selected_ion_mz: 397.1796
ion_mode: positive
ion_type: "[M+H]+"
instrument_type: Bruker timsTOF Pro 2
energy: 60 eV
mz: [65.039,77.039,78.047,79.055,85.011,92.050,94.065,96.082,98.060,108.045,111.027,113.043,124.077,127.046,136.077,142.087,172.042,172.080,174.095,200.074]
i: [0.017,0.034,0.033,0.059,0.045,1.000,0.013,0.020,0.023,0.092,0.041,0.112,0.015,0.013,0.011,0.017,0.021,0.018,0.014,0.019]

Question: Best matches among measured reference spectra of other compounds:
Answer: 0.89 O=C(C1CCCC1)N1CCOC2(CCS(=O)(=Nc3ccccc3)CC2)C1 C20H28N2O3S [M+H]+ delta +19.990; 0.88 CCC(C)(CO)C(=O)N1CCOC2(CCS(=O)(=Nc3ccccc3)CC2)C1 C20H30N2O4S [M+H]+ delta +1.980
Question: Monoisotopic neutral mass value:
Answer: 396.1719
Question: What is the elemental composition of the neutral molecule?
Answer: C19H28N2O5S
Question: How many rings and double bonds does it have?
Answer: 7
Question: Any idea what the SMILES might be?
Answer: C1CS(=O)(=Nc2ccccc2)CCC12CN(C(=O)C(O)C(C)(C)O)CCO2
